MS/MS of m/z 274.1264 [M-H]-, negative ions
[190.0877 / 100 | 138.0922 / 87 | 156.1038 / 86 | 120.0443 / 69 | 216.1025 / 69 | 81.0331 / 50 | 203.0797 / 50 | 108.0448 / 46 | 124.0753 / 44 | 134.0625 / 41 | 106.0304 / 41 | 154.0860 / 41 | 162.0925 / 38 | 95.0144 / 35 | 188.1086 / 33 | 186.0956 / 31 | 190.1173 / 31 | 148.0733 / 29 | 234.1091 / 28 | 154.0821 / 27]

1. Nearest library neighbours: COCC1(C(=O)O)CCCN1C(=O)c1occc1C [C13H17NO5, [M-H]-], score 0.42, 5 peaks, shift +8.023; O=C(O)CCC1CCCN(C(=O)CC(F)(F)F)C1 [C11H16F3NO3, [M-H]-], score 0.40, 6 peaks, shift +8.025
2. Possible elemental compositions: C13H19F2NO3 (+1.4 ppm), C7H20F2N5O2P (+5.1 ppm), C13H22FNO2S (-6.7 ppm), C19H17NO (+9.7 ppm); 15 CHNOPSFCl formulas within 10 ppm
3. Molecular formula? C13H19F2NO3
4. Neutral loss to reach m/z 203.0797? C4H7O
5. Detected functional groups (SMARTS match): carboxylic acid; amide; piperidine
6. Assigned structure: CC1C(C(=O)N2CCCC(CCC(=O)O)C2)C1(F)F
7. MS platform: Bruker timsTOF Pro 2
8. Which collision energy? 40 eV
9. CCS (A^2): 172.7
